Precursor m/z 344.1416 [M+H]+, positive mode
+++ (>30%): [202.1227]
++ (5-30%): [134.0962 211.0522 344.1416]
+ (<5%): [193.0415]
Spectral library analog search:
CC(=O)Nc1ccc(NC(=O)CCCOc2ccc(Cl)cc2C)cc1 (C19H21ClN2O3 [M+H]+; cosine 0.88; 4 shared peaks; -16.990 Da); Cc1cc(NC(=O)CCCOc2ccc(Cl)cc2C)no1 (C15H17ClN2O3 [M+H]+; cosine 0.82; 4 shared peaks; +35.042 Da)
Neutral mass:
343.1339
From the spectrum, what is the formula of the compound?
C20H22ClNO2
Can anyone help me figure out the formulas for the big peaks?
211.0522 C11H12ClO2+, 202.1227 C13H16NO+, 134.0962 C9H12N+
Name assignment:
4-(4-Chloro-2-methyl-phenoxy)-1-(3,4-dihydro-2H-quinolin-1-yl)-butan-1-one
Structure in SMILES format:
Cc1cc(Cl)ccc1OCCCC(=O)N1CCCc2ccccc21
Instrument:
Orbitrap ID-X
CE:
20% (normalized)
